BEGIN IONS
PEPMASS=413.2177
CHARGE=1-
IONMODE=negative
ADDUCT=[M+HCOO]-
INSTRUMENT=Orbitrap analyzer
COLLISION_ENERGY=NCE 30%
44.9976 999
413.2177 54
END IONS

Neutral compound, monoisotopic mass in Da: 368.2199. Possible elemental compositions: C14H25FN10O (-0.5 ppm), C20H32O6 (-1.1 ppm), C16H28F4N4O (-1.2 ppm), C18H32ClF3N2 (-3.0 ppm), C12H30FN8O2P (-5.0 ppm); 21 CHNOPSFCl formulas within 5 ppm. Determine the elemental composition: C20H32O6. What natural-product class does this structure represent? Terpenoids > Diterpenoids. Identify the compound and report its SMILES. OC1(C)CC23CC(O)C4(O)C(C5OC5C4(C)C)C(C)(O)C2CCC1C3O. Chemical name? Rhodojaponin III. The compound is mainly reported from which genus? Rhododendron.
